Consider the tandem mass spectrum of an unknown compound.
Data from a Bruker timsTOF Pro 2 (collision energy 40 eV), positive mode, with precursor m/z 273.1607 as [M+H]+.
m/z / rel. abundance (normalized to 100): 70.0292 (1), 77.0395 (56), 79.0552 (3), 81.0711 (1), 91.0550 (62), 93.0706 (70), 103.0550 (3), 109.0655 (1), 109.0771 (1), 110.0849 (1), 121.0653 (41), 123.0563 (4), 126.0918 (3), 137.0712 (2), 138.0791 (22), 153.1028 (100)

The [M+H]+ assignment implies a neutral mass of 273.1607 - 1.0073 = 272.1534 Da.
15 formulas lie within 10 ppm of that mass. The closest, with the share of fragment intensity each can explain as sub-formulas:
C13H21FN2O3 -0.7 ppm, 99%
C16H20N2O2 +3.5 ppm, 100%
C11H21ClN6 +6.6 ppm, 71%
C13H24N2O2S -8.9 ppm, 99%
C9H17FN8O +9.1 ppm, 100%
Tie-break: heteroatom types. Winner C16H20N2O2 (+3.5 ppm, RDBE 8); runner-up C9H17FN8O needs more element kinds.
Product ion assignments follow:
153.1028 C8H13N2O+, loss of C8H8O
138.0791 C7H10N2O+, loss of C9H11O
121.0653 C8H9O+, loss of C8H12N2O
103.0550 C8H7+, loss of C8H14N2O2
93.0706 C7H9+, loss of C9H12N2O2
91.0550 C7H7+, loss of C9H14N2O2; benzyl/tropylium
79.0552 C6H7+, loss of C10H14N2O2
77.0395 C6H5+, loss of C10H16N2O2; phenyl
Best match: CC(C)(C)c1cc(=O)n(Cc2ccc(CO)cc2)cn1 [C16H20N2O2]
